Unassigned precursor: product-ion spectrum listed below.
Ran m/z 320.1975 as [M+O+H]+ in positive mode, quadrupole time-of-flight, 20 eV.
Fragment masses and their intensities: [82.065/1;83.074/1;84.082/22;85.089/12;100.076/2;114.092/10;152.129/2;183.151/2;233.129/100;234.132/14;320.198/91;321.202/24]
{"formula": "C17H25N3O2", "groups": "amide, methoxy, tertiary amine, pyridine, pyrrolidine", "smiles": "COC1CC(CN2CCCC2)N(C(=O)Cc2cccnc2)C1"}
